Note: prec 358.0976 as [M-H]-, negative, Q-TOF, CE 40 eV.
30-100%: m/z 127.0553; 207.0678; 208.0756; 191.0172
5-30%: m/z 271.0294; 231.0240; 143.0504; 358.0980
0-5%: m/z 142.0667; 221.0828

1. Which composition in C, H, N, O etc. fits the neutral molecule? C16H17N5O3S
2. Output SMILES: CN(C)C(=O)Cn1cnc(NS(=O)(=O)c2cccc3ccccc23)n1
